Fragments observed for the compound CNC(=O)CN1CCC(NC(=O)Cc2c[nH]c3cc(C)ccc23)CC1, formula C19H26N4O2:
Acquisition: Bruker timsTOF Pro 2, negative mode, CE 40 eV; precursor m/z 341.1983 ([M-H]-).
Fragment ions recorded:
m=142.066 h=29 = C10H8N-
m=143.074 h=3 = C10H9N-
m=144.082 h=100 = C10H10N-
m=170.130 h=11 = C8H16N3O-
m=270.158 h=3
m=282.162 h=43 = C17H20N3O-
m=341.199 h=43 = C19H25N4O2-
